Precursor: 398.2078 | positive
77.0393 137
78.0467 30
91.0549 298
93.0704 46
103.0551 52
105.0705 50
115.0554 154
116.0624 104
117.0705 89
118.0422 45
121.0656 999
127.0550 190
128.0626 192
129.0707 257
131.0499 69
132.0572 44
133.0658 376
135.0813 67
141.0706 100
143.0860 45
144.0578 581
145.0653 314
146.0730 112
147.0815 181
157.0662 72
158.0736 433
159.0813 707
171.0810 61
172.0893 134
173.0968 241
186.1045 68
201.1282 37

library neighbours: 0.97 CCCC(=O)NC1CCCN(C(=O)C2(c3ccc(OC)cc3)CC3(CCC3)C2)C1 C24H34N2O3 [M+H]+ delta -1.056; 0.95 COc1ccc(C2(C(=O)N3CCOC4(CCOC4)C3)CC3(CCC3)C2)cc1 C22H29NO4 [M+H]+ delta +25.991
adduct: [M+H]+
neutral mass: 397.2002
formula: C22H27N3O4
fragments: 159.0813 C11H11O+; 133.0658 C9H9O+; 121.0656 C8H9O+
rdbe: 11
groups: amide; methoxy; benzene ring; morpholine
smiles: COc1ccc(C2(C(=O)N3CCOC(c4nnc(C)o4)C3)CC3(CCC3)C2)cc1
instrument: Bruker timsTOF Pro 2
collision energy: 60 eV
ccs: 190.6
